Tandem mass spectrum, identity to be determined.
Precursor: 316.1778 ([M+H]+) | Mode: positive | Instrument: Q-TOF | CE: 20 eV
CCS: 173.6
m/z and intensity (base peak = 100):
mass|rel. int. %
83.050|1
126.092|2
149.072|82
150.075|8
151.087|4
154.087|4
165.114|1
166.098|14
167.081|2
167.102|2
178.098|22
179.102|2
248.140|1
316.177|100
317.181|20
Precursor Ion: C16H22N5O2+
Fragments: 178.098 C9H12N3O+, 166.098 C8H12N3O+, 149.072 C8H9N2O+
Formula: C16H21N5O2
Smiles: CN(C)c1ccncc1C(=O)NCC1CCOC1c1cn[nH]c1
